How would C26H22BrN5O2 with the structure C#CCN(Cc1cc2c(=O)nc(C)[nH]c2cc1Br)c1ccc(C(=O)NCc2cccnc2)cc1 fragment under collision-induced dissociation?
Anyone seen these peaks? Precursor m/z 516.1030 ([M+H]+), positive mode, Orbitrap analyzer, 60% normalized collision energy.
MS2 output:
mz[92.0495]=27 "C6H6N+"
mz[103.0543]=35
mz[144.0446]=25 "C9H6NO+"
mz[158.0602]=842 "C10H8NO+"
mz[209.9553]=212
mz[227.9659]=242
mz[250.9818]=999 "C10H8BrN2O+"
